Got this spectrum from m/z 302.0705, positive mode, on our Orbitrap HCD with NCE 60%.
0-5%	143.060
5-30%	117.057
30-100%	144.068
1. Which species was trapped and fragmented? [M+H]+
2. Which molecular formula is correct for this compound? C13H11N5O2S
3. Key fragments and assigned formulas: 144.068 C9H8N2+
4. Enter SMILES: Nc1ncc(S(=O)(=O)Nc2cccc3cccnc23)cn1
